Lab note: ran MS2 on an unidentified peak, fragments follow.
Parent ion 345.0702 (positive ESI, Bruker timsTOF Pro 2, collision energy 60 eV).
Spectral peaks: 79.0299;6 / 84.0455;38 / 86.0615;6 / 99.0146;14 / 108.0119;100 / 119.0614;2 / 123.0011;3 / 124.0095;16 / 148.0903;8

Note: [M+H]+ assumed; M = 345.0702 - 1.0073 = 344.0629 Da.
10 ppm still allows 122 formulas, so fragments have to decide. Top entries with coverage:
C17H13FN2O3S -0.5 ppm, 100%
C11H12F4N2O6 -0.7 ppm, 100%
C12H16N4O4S2 +4.7 ppm, 100%
In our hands C12H16N4O4S2 and C11H12F4N2O6 covered the product ions equally; we went with C12H16N4O4S2 (+4.7 ppm, RDBE 7).
Explained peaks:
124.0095 C5H4N2S+, loss of C7H13N2O4S
123.0011 C5H3N2S+, loss of C7H14N2O4S
108.0119 C2H6NO2S+, loss of C10H11N3O2S
86.0615 C4H8NO+, loss of C8H9N3O3S2
84.0455 C4H6NO+, loss of C8H11N3O3S2
79.0299 C4H3N2+, loss of C8H14N2O4S2
Substructures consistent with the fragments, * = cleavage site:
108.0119 *S(=O)(=O)N(C)C
86.0615 *C1COCCN1*
84.0455 *C1COCCN1*
What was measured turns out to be S(=O)(=O)(N(C)C)N1CCOCC1c1nc(-c2cccs2)no1, i.e. C12H16N4O4S2.
